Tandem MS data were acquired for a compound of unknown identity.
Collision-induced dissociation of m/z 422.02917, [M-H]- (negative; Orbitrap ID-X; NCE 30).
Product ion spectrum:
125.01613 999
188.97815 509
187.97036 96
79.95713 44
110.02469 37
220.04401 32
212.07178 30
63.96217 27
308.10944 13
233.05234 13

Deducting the [M-H]- adduct from the precursor gives 422.02917 + 1.0073 = 423.0364 Da.
Formula: C19H18ClNO4S2, -0.3 ppm, RDBE 11 (one of 133 candidates at 5 ppm).
Annotated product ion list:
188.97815 C7H6ClO2S-, loss of C12H11NO2S
187.97036 C7H5ClO2S-, loss of C12H12NO2S
125.01613 C7H6Cl-, loss of C12H11NO4S2
110.02469 C5H4NO2-, loss of C14H13ClO2S2
79.95713 O3S-, loss of C19H17ClNOS
Parts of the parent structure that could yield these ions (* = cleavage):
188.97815 *S(=O)(=O)Cc1ccccc1Cl
187.97036 *S(=O)(=O)Cc1ccccc1Cl
125.01613 *Cc1ccccc1Cl
110.02469 *NC(=O)c1ccc(*)o1
We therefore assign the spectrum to O=C(NCCc1cccs1)c1ccc(CS(=O)(=O)Cc2ccccc2Cl)o1, a compound of formula C19H18ClNO4S2.
